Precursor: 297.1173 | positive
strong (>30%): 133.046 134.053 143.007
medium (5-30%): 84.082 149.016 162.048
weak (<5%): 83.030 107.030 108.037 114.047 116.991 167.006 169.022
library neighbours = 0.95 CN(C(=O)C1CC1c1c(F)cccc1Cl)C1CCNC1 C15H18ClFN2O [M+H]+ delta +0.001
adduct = [M+H]+
candidate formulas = C15H18ClFN2O (+2.9 ppm), C13H14F2N4O2 (+5.2 ppm), C13H20N4S2 (-9.8 ppm); 34 CHNOPSFCl formulas within 10 ppm
formula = C15H18ClFN2O
diagnostic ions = 84.082 = tetrahydropyridinium (piperidine type)
smiles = NC1CCCN(C(=O)C2CC2c2c(F)cccc2Cl)C1
name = 1-[2-(2-chloro-6-fluorophenyl)cyclopropanecarbonyl]piperidin-3-amine
instrument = Bruker timsTOF Pro 2
collision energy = 60 eV
ccs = 169.7
